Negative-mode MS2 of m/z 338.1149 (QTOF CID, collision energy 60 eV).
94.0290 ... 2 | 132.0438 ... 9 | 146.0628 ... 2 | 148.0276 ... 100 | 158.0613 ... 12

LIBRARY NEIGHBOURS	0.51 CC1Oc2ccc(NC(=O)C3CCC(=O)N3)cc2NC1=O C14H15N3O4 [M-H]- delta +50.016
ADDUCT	[M-H]-
FORMULA	C18H17N3O4
SMILES	COc1ccccc1N1CCC(Nc2ccc3oc(=O)[nH]c3c2)C1=O
